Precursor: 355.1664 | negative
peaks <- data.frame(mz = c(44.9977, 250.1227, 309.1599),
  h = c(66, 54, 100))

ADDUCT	[M+HCOO]-
FORMULA	C19H22N2O2
FRAGMENTS	309.1599 C19H21N2O2-; 250.1227 C17H16NO-
GROUPS	amide, benzene ring
SMILES	CC(=O)NC(Cc1ccccc1)C(=O)NC(C)c1ccccc1
INSTRUMENT	Orbitrap ID-X
COLLISION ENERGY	NCE 20
